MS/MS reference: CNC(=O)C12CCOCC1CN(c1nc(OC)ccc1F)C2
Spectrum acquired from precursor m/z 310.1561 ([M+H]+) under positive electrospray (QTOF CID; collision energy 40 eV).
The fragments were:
97.0651:9[C6H9O+] 143.0625:15[C6H8FN2O+] 155.0622:100[C7H8FN2O+] 181.0782:14[C9H10FN2O+] 192.0708:13[C10H9FN2O+] 193.0780:21[C10H10FN2O+] 205.0781:9[C11H10FN2O+] 207.0939:51[C11H12FN2O+] 219.0939:12[C12H12FN2O+] 221.1093:8[C12H14FN2O+] 233.1091:13[C13H14FN2O+] 251.1194:85[C13H16FN2O2+]
